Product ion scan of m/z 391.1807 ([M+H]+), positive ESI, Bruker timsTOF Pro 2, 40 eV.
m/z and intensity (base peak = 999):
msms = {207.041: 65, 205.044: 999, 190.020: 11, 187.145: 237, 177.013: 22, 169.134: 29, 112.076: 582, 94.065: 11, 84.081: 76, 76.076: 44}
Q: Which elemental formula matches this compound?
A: C19H26N4O3S
Q: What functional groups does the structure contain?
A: amide; alcohol; urea; benzene ring; piperidine; thiazole
Q: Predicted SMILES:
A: CCc1ccc2nc(NC(=O)N3CCC(C(=O)NCCCO)CC3)sc2c1
